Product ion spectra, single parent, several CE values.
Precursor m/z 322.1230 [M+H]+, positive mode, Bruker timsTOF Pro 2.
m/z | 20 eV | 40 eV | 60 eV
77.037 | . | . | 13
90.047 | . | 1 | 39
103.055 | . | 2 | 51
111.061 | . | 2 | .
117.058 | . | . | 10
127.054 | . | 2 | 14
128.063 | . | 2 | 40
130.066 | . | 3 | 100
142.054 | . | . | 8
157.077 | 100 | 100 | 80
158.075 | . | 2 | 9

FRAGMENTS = 157.077 C10H9N2+, 90.047 C7H6+, 77.037 C6H5+
FORMULA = C15H19N3O3S
SMILES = CC(C(=O)N(C)C)S(=O)(=O)Cc1ccc(-n2cccn2)cc1
